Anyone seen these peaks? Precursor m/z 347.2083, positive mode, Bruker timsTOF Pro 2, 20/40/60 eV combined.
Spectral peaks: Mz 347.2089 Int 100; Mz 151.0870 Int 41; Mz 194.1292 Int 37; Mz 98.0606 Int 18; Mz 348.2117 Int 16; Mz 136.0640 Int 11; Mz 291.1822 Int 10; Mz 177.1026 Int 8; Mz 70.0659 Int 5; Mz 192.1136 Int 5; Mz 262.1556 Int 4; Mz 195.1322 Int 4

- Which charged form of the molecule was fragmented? [M+H]+
- State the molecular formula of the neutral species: C18H26N4O3
- Report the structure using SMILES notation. CCC(=O)N1CCC(C(=O)N2CCN(c3ccc(OC)cn3)CC2)C1
